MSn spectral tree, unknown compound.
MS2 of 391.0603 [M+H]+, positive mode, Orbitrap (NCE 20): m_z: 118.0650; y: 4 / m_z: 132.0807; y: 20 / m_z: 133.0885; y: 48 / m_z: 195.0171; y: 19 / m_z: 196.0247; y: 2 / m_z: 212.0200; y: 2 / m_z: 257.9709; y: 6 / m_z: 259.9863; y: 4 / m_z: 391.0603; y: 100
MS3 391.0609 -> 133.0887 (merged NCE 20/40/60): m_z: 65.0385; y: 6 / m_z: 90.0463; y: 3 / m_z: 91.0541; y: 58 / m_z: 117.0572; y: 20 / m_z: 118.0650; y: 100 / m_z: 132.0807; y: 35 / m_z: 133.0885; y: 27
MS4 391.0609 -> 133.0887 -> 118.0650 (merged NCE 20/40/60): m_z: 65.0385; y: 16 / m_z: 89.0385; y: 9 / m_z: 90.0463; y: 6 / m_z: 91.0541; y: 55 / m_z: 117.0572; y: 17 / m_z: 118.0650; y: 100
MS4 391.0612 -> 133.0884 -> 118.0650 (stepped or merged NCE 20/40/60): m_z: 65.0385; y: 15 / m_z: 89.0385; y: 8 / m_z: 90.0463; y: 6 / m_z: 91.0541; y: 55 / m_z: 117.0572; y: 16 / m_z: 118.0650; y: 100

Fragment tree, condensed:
C18H19N2O2S3+ -(C9H8NO2S3)-> C9H11N+ -(CH3)-> C8H8N+
C18H19N2O2S3+ -(C9H8NO2S3)-> C9H11N+ -(CH3)-> C8H8N+
1. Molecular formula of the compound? C18H18N2O2S3
2. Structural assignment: Cc1csc(-c2cc(S(=O)(=O)N3c4ccccc4CC3C)c(C)s2)n1
